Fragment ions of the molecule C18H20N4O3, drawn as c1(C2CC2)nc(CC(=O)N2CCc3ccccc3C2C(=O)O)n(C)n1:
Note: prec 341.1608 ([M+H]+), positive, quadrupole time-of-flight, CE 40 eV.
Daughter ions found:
Peak m/z  Abund
295.155   3
182.093   3
166.099   3
164.082   24
136.088   30
132.081   100
117.058   3
105.071   3
96.069    2
95.061    3
Collision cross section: 182.8
